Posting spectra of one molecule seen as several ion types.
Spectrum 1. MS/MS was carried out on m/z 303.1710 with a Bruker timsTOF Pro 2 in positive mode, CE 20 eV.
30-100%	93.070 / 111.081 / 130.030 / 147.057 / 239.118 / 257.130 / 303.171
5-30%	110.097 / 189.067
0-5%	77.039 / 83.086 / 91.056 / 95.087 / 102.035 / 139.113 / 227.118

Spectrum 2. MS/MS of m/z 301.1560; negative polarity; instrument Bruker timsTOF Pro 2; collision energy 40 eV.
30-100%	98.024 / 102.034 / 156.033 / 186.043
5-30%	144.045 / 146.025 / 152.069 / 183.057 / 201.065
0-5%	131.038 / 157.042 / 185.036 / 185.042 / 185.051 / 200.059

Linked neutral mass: 302.1637 from 303.1710 as [M+H]+; 302.1633 from 301.1560 as [M-H]-
Elemental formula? C17H22N2O3. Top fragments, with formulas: from the [M+H]+ precursor, 239.118 C15H15N2O+, 147.057 C8H7N2O+, 130.030 C8H4NO+, 111.081 C7H11O+, 93.070 C7H9+. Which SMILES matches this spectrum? CCOC1CC(CO)(NC(=O)c2cccc(C#N)c2)C1(C)C.
